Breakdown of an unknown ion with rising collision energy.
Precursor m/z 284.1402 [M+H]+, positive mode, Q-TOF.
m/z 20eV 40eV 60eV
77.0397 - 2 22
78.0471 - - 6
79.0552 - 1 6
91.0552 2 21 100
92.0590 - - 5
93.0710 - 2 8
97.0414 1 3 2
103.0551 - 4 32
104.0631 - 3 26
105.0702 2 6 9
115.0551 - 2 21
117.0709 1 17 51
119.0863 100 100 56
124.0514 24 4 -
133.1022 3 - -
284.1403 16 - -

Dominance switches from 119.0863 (C9H11+) to 91.0552 (C7H7+) across the collision energy range.
Q: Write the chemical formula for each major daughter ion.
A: 124.0514 C5H6N3O+; 119.0863 C9H11+; 117.0709 C9H9+; 115.0551 C9H7+; 104.0631 C8H8+; 103.0551 C8H7+; 91.0552 C7H7+; 77.0397 C6H5+
Q: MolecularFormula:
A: C16H17N3O2
Q: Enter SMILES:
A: Cc1ccccc1C(C)Cc1nc(-c2ncoc2C)no1
Q: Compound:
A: 3-(5-methyl-1,3-oxazol-4-yl)-5-[2-(2-methylphenyl)propyl]-1,2,4-oxadiazole
